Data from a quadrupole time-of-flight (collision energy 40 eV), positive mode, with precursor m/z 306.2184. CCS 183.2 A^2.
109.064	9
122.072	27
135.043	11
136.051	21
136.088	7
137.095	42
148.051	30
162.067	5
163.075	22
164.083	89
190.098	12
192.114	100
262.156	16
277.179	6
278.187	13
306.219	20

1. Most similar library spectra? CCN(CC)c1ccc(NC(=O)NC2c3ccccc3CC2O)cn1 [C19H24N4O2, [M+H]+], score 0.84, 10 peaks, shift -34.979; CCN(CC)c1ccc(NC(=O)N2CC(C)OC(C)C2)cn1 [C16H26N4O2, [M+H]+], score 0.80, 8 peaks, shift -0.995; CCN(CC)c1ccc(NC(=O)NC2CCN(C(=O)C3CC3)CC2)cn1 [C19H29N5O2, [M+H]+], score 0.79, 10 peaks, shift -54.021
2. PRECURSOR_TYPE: [M+H]+
3. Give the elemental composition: C17H27N3O2
4. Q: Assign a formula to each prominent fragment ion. 278.187 C15H24N3O2+; 262.156 C14H20N3O2+; 192.114 C10H14N3O+; 190.098 C10H12N3O+; 164.083 C8H10N3O+
5. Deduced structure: CCN(CC)c1ccc(NC(=O)C2CCOC2C(C)C)cn1
6. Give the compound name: N-[6-(diethylamino)pyridin-3-yl]-2-(propan-2-yl)oxolane-3-carboxamide
